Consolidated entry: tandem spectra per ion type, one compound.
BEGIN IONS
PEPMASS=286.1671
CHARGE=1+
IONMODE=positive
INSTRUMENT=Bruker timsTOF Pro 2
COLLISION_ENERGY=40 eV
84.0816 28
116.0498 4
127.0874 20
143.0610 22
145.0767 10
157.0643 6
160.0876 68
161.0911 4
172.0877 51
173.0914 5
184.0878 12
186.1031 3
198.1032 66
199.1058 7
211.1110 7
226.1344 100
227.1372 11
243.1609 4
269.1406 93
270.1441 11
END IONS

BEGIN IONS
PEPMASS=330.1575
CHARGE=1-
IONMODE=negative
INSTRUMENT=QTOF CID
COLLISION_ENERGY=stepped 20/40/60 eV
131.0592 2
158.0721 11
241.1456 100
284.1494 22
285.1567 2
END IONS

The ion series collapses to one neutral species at 285.1598 from 286.1671 as [M+H]+, 285.1593 from 330.1575 as [M+HCOO]-.
{"formula": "C15H19N5O", "fragments": "from the [M+H]+ precursor, 269.1406 C15H17N4O+, 226.1344 C14H16N3+, 198.1032 C12H12N3+, 172.0877 C10H10N3+, 160.0876 C9H10N3+", "smiles": "Cc1cccc2c(NC3CCCN(C(N)=O)C3)ncnc12"}
